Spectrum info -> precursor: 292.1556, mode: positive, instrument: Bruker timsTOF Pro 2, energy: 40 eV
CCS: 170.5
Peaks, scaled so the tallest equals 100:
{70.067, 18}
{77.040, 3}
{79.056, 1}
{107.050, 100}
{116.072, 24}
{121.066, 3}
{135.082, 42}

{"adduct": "[M+H]+", "formula": "C16H21NO4", "smiles": "C1CCC(C(=O)O)N1C(=O)CCc1ccc(OCC)cc1"}
